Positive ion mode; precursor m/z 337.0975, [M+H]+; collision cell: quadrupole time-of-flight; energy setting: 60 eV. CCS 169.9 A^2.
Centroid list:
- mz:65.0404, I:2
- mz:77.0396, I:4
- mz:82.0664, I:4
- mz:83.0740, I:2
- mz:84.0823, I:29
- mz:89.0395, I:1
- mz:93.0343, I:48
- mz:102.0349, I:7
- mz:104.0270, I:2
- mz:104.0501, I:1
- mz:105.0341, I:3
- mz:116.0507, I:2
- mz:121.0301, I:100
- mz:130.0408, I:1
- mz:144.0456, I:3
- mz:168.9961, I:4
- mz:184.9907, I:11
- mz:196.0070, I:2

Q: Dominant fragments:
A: 184.9907 C7H5O4S+; 168.9961 C7H5O3S+; 93.0343 C6H5O+; 84.0823 C5H10N+; 82.0664 C5H8N+
Q: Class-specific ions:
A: 105.0341 = benzoyl, 84.0823 = tetrahydropyridinium (piperidine type), 77.0396 = phenyl
Q: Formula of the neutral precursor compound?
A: C14H16N4O4S
Q: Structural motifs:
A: carboxylic acid, sulfonamide, benzene ring, piperidine
Q: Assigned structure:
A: O=C(O)c1ccccc1S(=O)(=O)N1CCCC(n2ccnn2)C1
